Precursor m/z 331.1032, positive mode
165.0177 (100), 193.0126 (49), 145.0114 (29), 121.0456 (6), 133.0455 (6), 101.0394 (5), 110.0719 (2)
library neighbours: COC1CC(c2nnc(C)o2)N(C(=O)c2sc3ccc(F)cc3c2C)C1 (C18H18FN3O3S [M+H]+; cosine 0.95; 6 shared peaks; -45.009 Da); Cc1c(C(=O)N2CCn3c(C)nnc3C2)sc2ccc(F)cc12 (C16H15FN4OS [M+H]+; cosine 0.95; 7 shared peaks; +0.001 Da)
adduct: [M+H]+
formula: C16H15FN4OS
fragments: 193.0126 C10H6FOS+, 165.0177 C9H6FS+
rdbe: 11
smiles: Cc1c(C(=O)N2CCn3c(C)nnc3C2)sc2cccc(F)c12
instrument: Bruker timsTOF Pro 2
collision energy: 60 eV
ccs: 178.0
